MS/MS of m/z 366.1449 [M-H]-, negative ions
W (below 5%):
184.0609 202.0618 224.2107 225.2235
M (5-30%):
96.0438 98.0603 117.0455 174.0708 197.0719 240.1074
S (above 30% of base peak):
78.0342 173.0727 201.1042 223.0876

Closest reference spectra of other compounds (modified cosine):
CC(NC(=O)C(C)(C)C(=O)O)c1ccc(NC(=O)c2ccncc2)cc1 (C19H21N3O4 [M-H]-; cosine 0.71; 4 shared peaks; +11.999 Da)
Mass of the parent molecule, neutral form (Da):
367.1532
Chemical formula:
C20H21N3O4
What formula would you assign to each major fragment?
223.0876 C14H11N2O-, 201.1042 C12H13N2O-, 173.0727 C10H9N2O-, 98.0603 C5H8NO-, 78.0342 C5H4N-
Tentative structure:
CC(NC(=O)C1(C(=O)O)CCC1)c1ccc(NC(=O)c2ccncc2)cc1
MS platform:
Bruker timsTOF Pro 2
Energy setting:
60 eV
Collision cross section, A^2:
198.8
